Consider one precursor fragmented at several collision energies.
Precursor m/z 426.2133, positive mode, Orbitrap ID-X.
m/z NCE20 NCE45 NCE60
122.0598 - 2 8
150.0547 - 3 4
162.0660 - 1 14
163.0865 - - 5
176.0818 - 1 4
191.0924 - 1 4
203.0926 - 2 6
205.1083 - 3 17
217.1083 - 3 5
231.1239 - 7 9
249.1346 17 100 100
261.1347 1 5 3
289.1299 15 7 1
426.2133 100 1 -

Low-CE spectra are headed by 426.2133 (C22H28N5O4+); high-CE spectra are headed by 249.1346 (C12H17N4O2+).
ADDUCT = [M+H]+
FRAGMENTS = 289.1299 C14H17N4O3+; 249.1346 C12H17N4O2+; 205.1083 C10H13N4O+; 162.0660 C8H8N3O+
FORMULA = C22H27N5O4
NAME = 2-[5,6-DIMETHYL-2-(MORPHOLIN-4-YL)-4-OXO-3H,4H,5H-PYRROLO[3,2-D]PYRIMIDIN-3-YL]-N-(4-ETHOXYPHENYL)ACETAMIDE
SMILES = CCOc1ccc(NC(=O)Cn2c(N3CCOCC3)nc3cc(C)n(C)c3c2=O)cc1
